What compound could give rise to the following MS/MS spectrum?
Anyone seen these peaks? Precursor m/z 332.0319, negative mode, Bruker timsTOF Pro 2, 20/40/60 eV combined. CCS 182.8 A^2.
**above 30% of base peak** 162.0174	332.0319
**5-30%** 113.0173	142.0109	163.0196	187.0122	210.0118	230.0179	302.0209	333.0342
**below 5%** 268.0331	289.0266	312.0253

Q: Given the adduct [M-H]-, what is the neutral mass? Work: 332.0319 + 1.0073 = 333.0392 Da.
Accurate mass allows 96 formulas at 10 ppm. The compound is C12H10F3N3O3S (-1.0 ppm, 8 rings plus double bonds).
Interpretation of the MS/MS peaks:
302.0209 C11H7F3N3O2S-, loss of formaldehyde (CH2O)
187.0122 C7H2F3N2O-, loss of C5H7NO2S
162.0174 C6H3F3NO-, loss of C6H6N2O2S
142.0109 C6H2F2NO-, loss of C6H7FN2O2S
These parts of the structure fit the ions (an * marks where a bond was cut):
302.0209 *Cc1csc(NC(=O)c2c[nH]c(=O)c(C(F)(F)F)c2)n1
162.0174 *c1c[nH]c(=O)c(C(F)(F)F)c1
Verdict: c1sc(NC(=O)c2c[nH]c(=O)c(C(F)(F)F)c2)nc1CCO (formula C12H10F3N3O3S).
